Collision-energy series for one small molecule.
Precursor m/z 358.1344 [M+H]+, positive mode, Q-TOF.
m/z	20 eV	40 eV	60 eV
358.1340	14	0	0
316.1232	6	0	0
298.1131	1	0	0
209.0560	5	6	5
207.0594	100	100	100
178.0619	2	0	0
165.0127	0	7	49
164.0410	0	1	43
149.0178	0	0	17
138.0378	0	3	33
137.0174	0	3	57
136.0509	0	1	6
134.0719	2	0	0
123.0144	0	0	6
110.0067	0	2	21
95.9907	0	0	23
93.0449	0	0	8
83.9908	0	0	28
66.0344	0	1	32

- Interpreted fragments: 207.0594 C10H11N2OS+, 165.0127 C7H5N2OS+, 164.0410 C8H8N2S+, 149.0178 C7H5N2S+, 137.0174 C6H5N2S+
- Which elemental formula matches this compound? C17H19N5O2S
- Propose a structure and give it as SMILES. CC(=O)Nc1ncccc1NC(=O)c1cc2c(C(C)C)nn(C)c2s1
- What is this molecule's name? N-(2-acetamidopyridin-3-yl)-1-methyl-3-(propan-2-yl)-1H-thieno[2,3-c]pyrazole-5-carboxamide
